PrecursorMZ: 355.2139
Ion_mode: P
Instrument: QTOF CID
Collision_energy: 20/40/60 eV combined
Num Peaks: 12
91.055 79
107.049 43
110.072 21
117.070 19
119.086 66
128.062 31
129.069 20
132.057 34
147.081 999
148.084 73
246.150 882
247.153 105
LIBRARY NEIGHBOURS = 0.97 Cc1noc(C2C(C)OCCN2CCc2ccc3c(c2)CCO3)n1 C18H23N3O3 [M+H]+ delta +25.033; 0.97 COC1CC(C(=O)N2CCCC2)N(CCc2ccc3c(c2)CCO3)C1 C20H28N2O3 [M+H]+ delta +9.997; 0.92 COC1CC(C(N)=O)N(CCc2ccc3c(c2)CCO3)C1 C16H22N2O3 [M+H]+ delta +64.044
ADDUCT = [M+H]+
NEUTRAL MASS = 354.2056
FORMULA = C20H26N4O2
FRAGMENTS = 246.150 C15H20NO2+; 147.081 C10H11O+; 119.086 C9H11+; 107.049 C7H7O+; 91.055 C7H7+
GROUPS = methoxy; tertiary amine; benzene ring; pyrrolidine
SMILES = COC1CC(c2nnc3n2CCC3)N(CCc2ccc3c(c2)CCO3)C1
